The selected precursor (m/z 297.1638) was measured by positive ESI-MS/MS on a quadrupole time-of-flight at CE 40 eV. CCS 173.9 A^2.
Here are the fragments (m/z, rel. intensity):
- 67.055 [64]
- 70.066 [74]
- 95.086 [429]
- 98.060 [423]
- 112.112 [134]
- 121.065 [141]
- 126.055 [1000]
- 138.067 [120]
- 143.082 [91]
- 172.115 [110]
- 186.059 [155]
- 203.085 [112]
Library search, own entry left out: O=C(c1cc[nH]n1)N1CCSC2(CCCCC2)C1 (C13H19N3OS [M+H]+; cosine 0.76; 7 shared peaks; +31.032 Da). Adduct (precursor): [M+H]+. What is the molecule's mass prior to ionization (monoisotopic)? 296.1558. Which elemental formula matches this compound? C15H24N2O2S. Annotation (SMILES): O=C1CC(C(=O)N2CCSC3(CCCCC3)C2)CCN1. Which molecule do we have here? 4-{1-thia-4-azaspiro[5.5]undecane-4-carbonyl}piperidin-2-one.
